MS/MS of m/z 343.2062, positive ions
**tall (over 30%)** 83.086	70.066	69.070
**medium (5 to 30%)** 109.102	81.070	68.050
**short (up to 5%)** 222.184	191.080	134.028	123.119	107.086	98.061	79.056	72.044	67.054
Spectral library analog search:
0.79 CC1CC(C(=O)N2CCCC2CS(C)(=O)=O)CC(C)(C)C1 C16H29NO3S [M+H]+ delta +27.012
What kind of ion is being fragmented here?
[M+H]+
What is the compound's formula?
C17H30N2O3S
Top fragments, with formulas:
83.086 C6H11+; 70.066 C4H8N+; 69.070 C5H9+
To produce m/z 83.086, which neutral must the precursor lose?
C11H20N2O3S
Elucidated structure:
CC1(C)CCCC(CC(=O)N2CCC(S(=O)(=O)NC3CC3)C2)C1
Which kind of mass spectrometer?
Bruker timsTOF Pro 2
CE:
60 eV
Collision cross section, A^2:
185.5
